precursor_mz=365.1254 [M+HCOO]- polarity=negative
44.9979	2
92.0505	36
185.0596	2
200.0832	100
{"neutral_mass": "320.1273", "candidate_formulas": "C14H21FO7 (+0.2 ppm), C18H16N4O2 (-0.4 ppm), C15H20ClF3N2 (+1.5 ppm), C9H22ClFN4O5 (+2.9 ppm), C11H13FN10O (+4.4 ppm); 27 CHNOPSFCl formulas within 5 ppm", "formula": "C18H16N4O2", "precursor_ion": "C19H17N4O4-", "smiles": "Cn1nc(-c2cccc(NC(=O)Nc3ccccc3)c2)ccc1=O", "instrument": "Orbitrap ID-X", "collision_energy": "NCE 60"}
